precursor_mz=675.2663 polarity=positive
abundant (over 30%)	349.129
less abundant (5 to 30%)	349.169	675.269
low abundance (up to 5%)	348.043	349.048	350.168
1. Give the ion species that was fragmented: [2M+Na]+
2. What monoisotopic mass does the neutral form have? 326.1379
3. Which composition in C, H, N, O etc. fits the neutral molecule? C17H18N4O3
4. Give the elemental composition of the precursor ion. C34H36N8NaO6+
5. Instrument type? Bruker timsTOF Pro 2
6. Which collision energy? 20 eV
7. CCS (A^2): 242.0
